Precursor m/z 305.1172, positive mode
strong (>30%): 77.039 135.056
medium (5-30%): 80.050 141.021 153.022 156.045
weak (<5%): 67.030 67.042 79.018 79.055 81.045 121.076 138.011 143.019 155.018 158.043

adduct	[M+H]+
candidate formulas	C7H19Cl2FN8 (+1.8 ppm), C15H17ClN4O (+2.7 ppm), C11H21N4O2PS (-7.8 ppm); 51 CHNOPSFCl formulas within 10 ppm
formula	C15H17ClN4O
smiles	CN(C)c1c(Cl)cccc1NC(=O)c1cc(C2CC2)[nH]n1
instrument	Bruker timsTOF Pro 2
collision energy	60 eV
ccs	170.7
